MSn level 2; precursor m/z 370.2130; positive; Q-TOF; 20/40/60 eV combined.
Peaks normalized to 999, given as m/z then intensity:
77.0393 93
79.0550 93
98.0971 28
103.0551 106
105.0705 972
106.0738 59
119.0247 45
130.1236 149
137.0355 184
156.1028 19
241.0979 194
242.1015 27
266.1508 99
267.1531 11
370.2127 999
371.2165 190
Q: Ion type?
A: [M+H]+
Q: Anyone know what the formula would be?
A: C21H27N3O3
Q: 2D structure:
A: COCC1CCCN(C(=O)Nc2ccc(OCCc3ccccc3)nc2)C1
